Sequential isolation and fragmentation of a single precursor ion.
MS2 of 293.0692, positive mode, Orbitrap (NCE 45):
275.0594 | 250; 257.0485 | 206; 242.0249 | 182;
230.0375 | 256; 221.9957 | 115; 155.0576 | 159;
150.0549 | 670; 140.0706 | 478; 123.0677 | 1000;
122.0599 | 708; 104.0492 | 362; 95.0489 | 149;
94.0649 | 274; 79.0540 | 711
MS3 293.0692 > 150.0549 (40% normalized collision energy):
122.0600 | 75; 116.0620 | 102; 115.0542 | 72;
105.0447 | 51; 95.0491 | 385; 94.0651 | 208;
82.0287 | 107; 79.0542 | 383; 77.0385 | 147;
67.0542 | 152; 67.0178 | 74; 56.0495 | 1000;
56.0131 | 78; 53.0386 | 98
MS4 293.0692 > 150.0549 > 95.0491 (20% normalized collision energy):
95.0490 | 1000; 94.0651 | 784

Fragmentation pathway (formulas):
C14H14ClN2O3+ -(C6H6ClNO)-> C8H8NO2+ -(C2HNO)-> C6H7O+
Which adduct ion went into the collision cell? [M+H]+
Formula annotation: C14H13ClN2O3
Inferred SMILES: CCc1cc(C(=O)Nc2ccc(Cl)cc2O)cc(=O)[nH]1
